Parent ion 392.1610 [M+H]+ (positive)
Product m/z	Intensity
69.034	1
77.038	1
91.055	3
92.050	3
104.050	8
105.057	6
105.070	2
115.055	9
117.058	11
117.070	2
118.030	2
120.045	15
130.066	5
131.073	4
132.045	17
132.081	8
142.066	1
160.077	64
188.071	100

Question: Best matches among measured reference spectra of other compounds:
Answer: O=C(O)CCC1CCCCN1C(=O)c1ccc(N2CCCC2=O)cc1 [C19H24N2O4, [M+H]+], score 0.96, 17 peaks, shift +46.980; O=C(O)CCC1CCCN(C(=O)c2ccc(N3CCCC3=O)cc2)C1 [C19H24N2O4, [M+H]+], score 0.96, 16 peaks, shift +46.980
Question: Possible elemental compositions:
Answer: C22H21N3O4 (+1.3 ppm), C15H18F5N7 (-1.7 ppm), C13H31FN3O3PS2 (+2.2 ppm); 113 CHNOPSFCl formulas within 10 ppm
Question: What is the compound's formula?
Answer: C22H21N3O4
Question: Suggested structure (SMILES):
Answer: O=C(NC(Cc1c[nH]c2ccccc12)C(=O)O)c1ccc(N2CCCC2=O)cc1
Question: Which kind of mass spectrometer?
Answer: Bruker timsTOF Pro 2
Question: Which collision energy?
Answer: 60 eV
Question: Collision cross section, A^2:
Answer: 194.5
